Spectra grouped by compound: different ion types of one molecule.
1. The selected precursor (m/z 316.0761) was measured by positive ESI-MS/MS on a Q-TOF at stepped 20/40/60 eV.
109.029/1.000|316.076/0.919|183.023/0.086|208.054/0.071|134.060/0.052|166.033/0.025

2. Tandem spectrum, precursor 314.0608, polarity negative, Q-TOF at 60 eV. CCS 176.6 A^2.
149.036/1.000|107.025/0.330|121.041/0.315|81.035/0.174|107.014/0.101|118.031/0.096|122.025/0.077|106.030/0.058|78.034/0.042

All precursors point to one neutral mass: 315.0688 from 316.0761 as [M+H]+; 315.0681 from 314.0608 as [M-H]-.
{"formula": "C15H13N3O3S", "fragments": "from the [M-H]- precursor, 122.025 C6H4NO2-; 107.014 C6H3O2-; 106.030 C6H4NO-; 81.035 C5H5O-; 78.034 C5H4N-", "name": "N-[3-(4-methoxyphenyl)-1,2,4-thiadiazol-5-yl]-2-methylfuran-3-carboxamide", "smiles": "COc1ccc(-c2nsc(NC(=O)c3ccoc3C)n2)cc1"}
